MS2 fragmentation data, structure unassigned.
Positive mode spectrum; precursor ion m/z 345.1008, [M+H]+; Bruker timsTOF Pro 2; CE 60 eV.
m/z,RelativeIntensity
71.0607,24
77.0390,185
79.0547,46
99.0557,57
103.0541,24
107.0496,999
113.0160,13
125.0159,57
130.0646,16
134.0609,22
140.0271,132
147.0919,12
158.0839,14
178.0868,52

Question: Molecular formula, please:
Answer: C18H17ClN2O3
Question: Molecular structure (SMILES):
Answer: N1CCN(C(=O)Cc2cccc(O)c2)C(c2ccccc2Cl)C1=O
Question: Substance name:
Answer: 3-(2-chlorophenyl)-4-[2-(3-hydroxyphenyl)acetyl]piperazin-2-one
